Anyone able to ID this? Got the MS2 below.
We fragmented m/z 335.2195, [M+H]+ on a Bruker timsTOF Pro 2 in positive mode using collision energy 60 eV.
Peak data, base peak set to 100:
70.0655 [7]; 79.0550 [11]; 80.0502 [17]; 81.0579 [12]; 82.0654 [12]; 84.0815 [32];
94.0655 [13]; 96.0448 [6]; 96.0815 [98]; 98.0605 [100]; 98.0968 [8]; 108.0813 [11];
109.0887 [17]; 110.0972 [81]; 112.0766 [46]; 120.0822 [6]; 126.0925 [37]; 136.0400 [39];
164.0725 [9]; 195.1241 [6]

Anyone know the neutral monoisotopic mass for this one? 334.2117. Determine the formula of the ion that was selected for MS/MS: C16H27N6O2+. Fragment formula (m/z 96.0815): C6H10N+. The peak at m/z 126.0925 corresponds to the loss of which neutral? C9H15N5O. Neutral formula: C16H26N6O2. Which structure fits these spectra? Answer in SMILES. o1nc(CCC(C)C)nc1CN1CCCC(O)(Cn2ccnn2)C1.
